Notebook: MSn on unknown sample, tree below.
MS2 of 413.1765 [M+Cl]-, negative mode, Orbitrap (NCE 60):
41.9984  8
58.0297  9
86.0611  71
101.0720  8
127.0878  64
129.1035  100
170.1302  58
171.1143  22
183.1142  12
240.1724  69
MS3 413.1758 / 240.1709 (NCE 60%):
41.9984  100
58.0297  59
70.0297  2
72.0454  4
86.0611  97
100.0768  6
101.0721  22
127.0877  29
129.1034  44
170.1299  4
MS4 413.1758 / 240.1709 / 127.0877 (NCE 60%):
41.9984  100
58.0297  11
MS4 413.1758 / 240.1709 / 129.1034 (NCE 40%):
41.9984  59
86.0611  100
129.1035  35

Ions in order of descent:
C19H27ClFN4O3-, minus C7H5ClFNO gives C12H22N3O2-, minus C6H11NO gives C6H11N2O-
C19H27ClFN4O3-, minus C7H5ClFNO gives C12H22N3O2-, minus C6H9NO gives C6H13N2O-
{"formula": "C19H27FN4O3", "smiles": "CC(C)C(=O)NCCNC(=O)C1CCCN(C(=O)Nc2ccccc2F)C1"}
